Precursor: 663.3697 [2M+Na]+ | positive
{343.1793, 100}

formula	C18H25FN2O2
instrument	Bruker timsTOF Pro 2
collision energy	40 eV
ccs	245.8
